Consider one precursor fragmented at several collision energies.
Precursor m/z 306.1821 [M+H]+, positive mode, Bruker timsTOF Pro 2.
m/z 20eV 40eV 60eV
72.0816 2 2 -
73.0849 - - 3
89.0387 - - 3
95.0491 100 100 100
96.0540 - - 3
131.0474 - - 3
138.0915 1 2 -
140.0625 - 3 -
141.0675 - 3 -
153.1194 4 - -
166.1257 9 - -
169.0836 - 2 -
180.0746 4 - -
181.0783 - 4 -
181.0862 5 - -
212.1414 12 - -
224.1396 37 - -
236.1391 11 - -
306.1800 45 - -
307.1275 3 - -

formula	C16H23N3O3
smiles	Cc1ccc(CN(Cc2cc(=O)n(C)c(=O)n2C)C(C)C)o1
name	1,3-dimethyl-6-({[(5-methylfuran-2-yl)methyl](propan-2-yl)amino}methyl)-1,2,3,4-tetrahydropyrimidine-2,4-dione
